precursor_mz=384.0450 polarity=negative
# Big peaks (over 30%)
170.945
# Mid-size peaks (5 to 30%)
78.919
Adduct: [M-H]-
Neutral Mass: 385.0525
Formula: C16H20BrNO5
Precursor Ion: C16H19BrNO5-
Fragments: 170.945 C6H4BrO-, 78.919 Br-
Smiles: C1COCCC1N(CC(=O)O)C(=O)C(C)Oc1ccccc1Br
Instrument: Bruker timsTOF Pro 2
Collision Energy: stepped 20/40/60 eV
Ccs: 183.6
